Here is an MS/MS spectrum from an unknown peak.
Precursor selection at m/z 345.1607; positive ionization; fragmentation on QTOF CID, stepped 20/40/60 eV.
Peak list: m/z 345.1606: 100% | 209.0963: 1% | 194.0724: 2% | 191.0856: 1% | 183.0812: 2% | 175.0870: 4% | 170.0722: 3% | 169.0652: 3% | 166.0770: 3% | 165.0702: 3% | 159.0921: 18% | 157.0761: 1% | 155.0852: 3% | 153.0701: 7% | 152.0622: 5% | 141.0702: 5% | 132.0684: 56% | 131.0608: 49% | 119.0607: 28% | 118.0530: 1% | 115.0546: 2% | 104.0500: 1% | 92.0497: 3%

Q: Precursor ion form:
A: [M+H]+
Q: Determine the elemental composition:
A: C22H20N2O2
Q: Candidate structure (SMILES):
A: OC(COc1ccc(-c2ccccc2)cc1)Cn1cnc2ccccc21
